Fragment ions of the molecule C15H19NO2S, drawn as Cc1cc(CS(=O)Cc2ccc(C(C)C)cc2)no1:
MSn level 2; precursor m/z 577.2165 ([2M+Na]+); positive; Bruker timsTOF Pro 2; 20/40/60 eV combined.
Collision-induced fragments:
112.113 3
167.002 42 C5H6NNaO2S+
204.059 5 C10H13NaOS+
300.104 100 C15H19NNaO2S+
CCS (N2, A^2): 246.7
